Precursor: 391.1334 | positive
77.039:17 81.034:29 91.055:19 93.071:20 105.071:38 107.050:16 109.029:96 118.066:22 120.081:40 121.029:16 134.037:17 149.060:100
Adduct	[M+H]+
Neutral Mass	390.1249
Formula	C19H22N2O5S
Groups	amide; sulfonamide; benzene ring
Smiles	c1(CNC(=O)C2Oc3ccccc3OC2C)ccccc1CS(=O)(=O)NC
Instrument	Bruker timsTOF Pro 2
Collision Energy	60 eV
Ccs	187.1
